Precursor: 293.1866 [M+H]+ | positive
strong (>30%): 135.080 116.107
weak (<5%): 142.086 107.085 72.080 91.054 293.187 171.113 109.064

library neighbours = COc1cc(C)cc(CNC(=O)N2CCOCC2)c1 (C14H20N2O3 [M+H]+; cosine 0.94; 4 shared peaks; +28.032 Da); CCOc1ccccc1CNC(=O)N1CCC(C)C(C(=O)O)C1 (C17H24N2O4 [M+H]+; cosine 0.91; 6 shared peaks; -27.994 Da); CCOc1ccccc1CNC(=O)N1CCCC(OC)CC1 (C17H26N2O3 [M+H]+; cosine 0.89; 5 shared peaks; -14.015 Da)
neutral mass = 292.1787
candidate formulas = C9H24N8OS (-0.2 ppm), C13H25FN2O4 (-1.8 ppm), C16H24N2O3 (+2.2 ppm), C14H26F2N2S (+2.9 ppm), C14H29O4P (-3.5 ppm); 6 CHNOPSFCl formulas within 5 ppm
formula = C16H24N2O3
fragments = 142.086 C7H12NO2+, 135.080 C9H11O+, 116.107 C6H14NO+
groups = urea; benzene ring
smiles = CCOc1ccccc1CNC(=O)N1CCCOC(C)C1
instrument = Orbitrap ID-X
collision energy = NCE 20
